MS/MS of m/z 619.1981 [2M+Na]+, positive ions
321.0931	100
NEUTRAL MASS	298.1041
FORMULA	C13H13F3N4O
PRECURSOR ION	C26H26F6N8NaO2+
FRAGMENTS	321.0931 C13H13F3N4NaO+
INSTRUMENT	Bruker timsTOF Pro 2
COLLISION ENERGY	60 eV
CCS	251.6
